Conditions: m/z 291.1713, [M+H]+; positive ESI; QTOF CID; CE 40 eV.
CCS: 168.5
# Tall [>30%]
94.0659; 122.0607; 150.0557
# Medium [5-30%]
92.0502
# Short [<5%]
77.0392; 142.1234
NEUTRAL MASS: 290.1630
PRECURSOR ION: C16H23N2O3+
FRAGMENTS: 150.0557 C8H8NO2+, 142.1234 C8H16NO+, 122.0607 C7H8NO+, 94.0659 C6H8N+, 92.0502 C6H6N+
FORMULA: C16H22N2O3
RDBE: 7
GROUPS: amide; pyridine; pyrrolidine
NAME: 4-methyl-1-(2-{7-oxa-2-azaspiro[4.5]decan-2-yl}-2-oxoethyl)-1,2-dihydropyridin-2-one
SMILES: Cc1ccn(CC(=O)N2CCC3(CCCOC3)C2)c(=O)c1
